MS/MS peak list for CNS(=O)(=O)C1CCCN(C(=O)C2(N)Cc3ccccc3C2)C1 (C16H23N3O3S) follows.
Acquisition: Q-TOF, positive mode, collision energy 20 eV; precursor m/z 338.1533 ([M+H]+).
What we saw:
strong (>30%): 132.0818 [C9H10N+] 179.0856
medium (5-30%): 181.0822 338.1539 [C16H24N3O3S+]
weak (<5%): 84.0816 [C5H10N+] 143.0501 [C10H7O+] 205.0642 [C7H13N2O3S+]
